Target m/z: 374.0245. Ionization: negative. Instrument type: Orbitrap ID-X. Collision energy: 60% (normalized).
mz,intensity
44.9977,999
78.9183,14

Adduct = [M+HCOO]-
Formula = C13H16BrNO4
Smiles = COc1cc(Br)cc(C(=O)N2CC(O)CC2CO)c1
Name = (3S,5S)-1-(3-bromo-5-methoxybenzoyl)-5-(hydroxymethyl)pyrrolidin-3-ol
